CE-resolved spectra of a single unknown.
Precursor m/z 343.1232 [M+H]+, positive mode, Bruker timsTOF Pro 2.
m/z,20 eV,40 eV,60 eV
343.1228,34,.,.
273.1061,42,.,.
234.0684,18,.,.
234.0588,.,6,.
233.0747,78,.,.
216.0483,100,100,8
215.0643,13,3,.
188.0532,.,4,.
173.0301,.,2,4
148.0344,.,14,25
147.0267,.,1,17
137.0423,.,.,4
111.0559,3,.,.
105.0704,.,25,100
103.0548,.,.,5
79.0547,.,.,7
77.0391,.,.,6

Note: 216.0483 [C12H10NOS+] is the top peak at low CE, replaced by 105.0704 [C8H9+] once the energy is high.
- Write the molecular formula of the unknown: C17H18N4O2S
- Any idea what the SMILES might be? Cc1ccc(Cc2nc(C(=O)NC(C)(C)c3ncon3)cs2)cc1
